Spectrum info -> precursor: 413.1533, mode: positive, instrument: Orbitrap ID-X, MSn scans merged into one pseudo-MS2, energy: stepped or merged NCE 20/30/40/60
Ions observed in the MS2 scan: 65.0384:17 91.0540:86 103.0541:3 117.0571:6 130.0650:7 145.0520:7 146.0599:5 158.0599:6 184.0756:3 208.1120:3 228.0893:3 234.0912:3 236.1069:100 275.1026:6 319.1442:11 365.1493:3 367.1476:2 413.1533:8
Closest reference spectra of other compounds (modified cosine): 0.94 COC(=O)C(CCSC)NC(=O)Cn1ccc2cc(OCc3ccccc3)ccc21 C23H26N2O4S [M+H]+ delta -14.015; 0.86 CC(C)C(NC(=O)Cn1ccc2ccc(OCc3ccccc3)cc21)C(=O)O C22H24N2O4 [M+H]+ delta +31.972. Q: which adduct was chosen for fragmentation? [M+H]+. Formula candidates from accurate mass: C16H29ClF4O3S (-0.4 ppm), C22H24N2O4S (+0.8 ppm), C25H23F3S (-3.0 ppm), C14H29Cl2F3N4S (+4.4 ppm); 90 CHNOPSFCl formulas within 5 ppm. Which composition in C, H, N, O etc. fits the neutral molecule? C22H24N2O4S. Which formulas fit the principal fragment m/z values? 319.1442 C20H19N2O2+, 236.1069 C16H14NO+, 91.0540 C7H7+. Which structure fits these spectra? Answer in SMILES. CSCCC(NC(=O)Cn1ccc2cc(OCc3ccccc3)ccc21)C(=O)O.
